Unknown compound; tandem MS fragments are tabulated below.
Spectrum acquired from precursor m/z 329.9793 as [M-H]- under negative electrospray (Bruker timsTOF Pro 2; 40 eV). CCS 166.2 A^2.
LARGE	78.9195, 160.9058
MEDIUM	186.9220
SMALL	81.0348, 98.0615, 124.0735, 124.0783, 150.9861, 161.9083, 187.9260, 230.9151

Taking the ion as [M-H]-, the neutral mass is 329.9793 + 1.0073 = 330.9866 Da.
The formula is C12H14BrNO3S (-3.6 ppm, RDBE 6).
Main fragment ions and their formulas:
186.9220 C6H4BrS-, loss of C6H9NO3
160.9058 C4H2BrS-, loss of C8H11NO3
78.9195 Br-, loss of C12H13NO3S; bromide
Candidate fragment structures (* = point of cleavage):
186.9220 *C(*)Cc1sccc1Br
160.9058 *c1sccc1Br
The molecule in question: (2S)-3-(3-bromothiophen-2-yl)-2-[(2-methylcyclopropyl)formamido]propanoic acid (C12H14BrNO3S), SMILES CC1CC1C(=O)NC(Cc1sccc1Br)C(=O)O.
